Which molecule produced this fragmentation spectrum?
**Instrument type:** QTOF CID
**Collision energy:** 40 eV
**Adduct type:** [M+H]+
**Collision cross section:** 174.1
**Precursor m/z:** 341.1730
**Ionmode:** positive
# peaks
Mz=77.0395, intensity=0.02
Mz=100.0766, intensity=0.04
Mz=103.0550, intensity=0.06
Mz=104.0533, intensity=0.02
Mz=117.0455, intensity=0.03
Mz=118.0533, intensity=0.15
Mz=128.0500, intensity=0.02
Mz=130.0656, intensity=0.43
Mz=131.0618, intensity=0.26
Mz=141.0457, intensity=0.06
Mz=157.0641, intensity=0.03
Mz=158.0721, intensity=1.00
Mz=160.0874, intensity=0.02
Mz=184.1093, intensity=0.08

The [M+H]+ assignment implies a neutral mass of 341.1730 - 1.0073 = 340.1657 Da.
Candidates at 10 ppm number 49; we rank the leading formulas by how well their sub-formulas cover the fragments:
C17H20N6O2 +2.8 ppm, 99%
C14H21FN6O3 -0.6 ppm, 97%
C15H25N4O3P -2.1 ppm, 97%
Result: C17H20N6O2 (+2.8 ppm, RDBE 11). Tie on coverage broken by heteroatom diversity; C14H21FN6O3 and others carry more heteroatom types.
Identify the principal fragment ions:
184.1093 C8H14N3O2+, loss of C9H7N3
158.0721 C9H8N3+, loss of C8H13N3O2
141.0457 C9H5N2+, loss of C8H16N4O2
131.0618 C8H7N2+, loss of C9H14N4O2
118.0533 C7H6N2+, loss of C10H15N4O2
117.0455 C7H5N2+, loss of C10H16N4O2
100.0766 C5H10NO+, loss of C12H11N5O; methylene-morpholinium
Conclusion: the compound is Cc1noc(C2CN(Cc3c[nH]nc3-c3cccnc3)CC(C)O2)n1, formula C17H20N6O2.
